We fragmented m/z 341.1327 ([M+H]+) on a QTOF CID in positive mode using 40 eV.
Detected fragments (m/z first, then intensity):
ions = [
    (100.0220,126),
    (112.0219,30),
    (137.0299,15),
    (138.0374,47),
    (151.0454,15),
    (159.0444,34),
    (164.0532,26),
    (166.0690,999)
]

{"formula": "C19H20N2O2S", "smiles": "Cc1csc(C2(NC(=O)c3oc4ccccc4c3C)CCCC2)n1"}
